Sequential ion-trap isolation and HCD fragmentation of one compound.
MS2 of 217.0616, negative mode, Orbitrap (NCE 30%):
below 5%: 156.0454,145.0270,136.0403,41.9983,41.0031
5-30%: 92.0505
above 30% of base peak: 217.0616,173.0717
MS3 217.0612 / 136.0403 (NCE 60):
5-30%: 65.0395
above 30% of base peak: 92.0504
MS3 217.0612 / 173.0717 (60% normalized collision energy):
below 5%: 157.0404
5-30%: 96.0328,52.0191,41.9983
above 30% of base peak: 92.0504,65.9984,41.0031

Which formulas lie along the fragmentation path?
C11H9N2O3-, minus C4H3NO gives C7H6NO2-
C11H9N2O3-, minus CO2 gives C10H9N2O-
adduct	[M-H]-
formula	C11H10N2O3
smiles	CC1=NN(c2ccc(C(=O)O)cc2)C(=O)C1
